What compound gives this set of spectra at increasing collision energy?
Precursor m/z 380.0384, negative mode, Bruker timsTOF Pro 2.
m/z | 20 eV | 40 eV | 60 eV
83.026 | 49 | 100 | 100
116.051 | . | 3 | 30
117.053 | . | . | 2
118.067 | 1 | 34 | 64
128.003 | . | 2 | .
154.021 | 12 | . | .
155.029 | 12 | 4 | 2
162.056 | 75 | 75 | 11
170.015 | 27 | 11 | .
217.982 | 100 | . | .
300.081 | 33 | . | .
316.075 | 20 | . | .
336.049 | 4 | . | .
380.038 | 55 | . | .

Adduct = [M-H]-
Fragments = 217.982 C6H6N2O3S2-, 162.056 C9H8NO2-, 155.029 C6H7N2OS-, 154.021 C6H6N2OS-, 118.067 C8H8N-, 116.051 C8H6N-
Formula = C15H15N3O5S2
Smiles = CC(=O)Nc1nc(C)c(S(=O)(=O)N2CCc3cccc(C(=O)O)c32)s1
